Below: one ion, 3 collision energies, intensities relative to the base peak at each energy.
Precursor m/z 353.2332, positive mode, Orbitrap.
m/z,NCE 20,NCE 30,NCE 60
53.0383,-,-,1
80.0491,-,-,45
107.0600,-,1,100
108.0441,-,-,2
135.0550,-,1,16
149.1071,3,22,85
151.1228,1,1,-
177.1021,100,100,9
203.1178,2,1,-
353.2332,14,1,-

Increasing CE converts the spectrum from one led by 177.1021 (C10H13N2O+) to one led by 107.0600 (C6H7N2+).
- Adduct: [M+H]+
- So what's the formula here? C21H28N4O
- Which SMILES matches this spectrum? CCCn1ncc(C(=O)NCC2CCN(c3ccccc3)C2)c1C1CC1
